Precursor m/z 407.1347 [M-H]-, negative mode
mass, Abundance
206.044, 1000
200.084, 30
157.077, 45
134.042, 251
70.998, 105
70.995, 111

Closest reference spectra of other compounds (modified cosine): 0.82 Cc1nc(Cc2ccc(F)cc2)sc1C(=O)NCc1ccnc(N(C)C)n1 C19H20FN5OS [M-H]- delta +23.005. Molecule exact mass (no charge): 408.1420. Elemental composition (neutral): C22H21FN4OS. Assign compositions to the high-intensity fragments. 206.044 C11H9FNS-, 157.077 C10H9N2-. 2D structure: Cc1nc(Cc2ccc(F)cc2)sc1C(=O)NCCCc1nc2ccccc2[nH]1. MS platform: Bruker timsTOF Pro 2. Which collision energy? 40 eV. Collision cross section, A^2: 210.9.
